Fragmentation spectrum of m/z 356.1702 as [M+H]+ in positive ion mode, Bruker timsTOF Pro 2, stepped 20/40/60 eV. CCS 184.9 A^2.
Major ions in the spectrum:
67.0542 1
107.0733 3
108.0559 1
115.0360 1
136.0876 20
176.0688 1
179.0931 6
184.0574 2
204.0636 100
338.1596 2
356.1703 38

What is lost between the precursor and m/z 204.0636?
C7H12N4
Elemental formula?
C16H20F3N5O
How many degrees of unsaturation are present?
8
Which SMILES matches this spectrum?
Cc1cc(C(=O)NCCc2nnc3n2CCC3)c(C)n1CC(F)(F)F
